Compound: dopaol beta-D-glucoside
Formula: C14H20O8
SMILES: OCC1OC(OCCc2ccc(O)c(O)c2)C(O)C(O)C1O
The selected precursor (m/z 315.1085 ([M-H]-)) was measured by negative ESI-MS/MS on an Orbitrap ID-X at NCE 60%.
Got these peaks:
BIG PEAKS (over 30%) at m/z 59.0135 [C2H3O2-].
MID-SIZE PEAKS (5 to 30%) at m/z 71.0135 [C3H3O2-] 85.0292 [C4H5O2-] 135.0449 [C8H7O2-].
SMALL PEAKS (up to 5%) at m/z 41.0030 [C2HO-] 44.9978 [CHO2-] 55.0186 [C3H3O-] 89.0242 [C3H5O3-] 95.0137 [C5H3O2-] 101.0243 [C4H5O3-] 113.0242 [C5H5O3-] 123.0449 [C7H7O2-].
